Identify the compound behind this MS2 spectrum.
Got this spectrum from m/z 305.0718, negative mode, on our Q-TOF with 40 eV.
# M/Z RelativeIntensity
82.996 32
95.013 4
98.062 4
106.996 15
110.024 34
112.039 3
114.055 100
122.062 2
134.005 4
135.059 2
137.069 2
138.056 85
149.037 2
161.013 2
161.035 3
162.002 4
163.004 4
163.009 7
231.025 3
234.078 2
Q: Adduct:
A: [M-H]-
Q: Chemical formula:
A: C13H14N4O3S
Q: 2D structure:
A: C1CCC(C(=O)O)N1C(=O)c1cn(Cc2cccs2)nn1
